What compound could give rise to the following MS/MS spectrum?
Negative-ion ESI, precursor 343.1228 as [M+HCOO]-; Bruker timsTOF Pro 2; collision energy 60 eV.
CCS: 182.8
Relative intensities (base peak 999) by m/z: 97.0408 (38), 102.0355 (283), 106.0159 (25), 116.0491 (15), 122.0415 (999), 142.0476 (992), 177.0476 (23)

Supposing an [M+HCOO]- ion, M works out to 343.1228 - 44.9982 = 298.1246 Da.
30 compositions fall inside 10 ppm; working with C13H16F2N4O2 (+1.6 ppm; RDBE 7).
Fragment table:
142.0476 C7H6F2N-, loss of C7H11N3O4
122.0415 C7H5FN-, loss of C7H12FN3O4
102.0355 C7H4N-, loss of C7H13F2N3O4
97.0408 C4H5N2O-, loss of C10H12F2N2O3
Everything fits 1-{1-[6-(1,1-difluoroethyl)pyridine-3-carbonyl]azetidin-3-yl}-3-methylurea, C13H16F2N4O2, SMILES CNC(=O)NC1CN(C(=O)c2ccc(C(C)(F)F)nc2)C1.
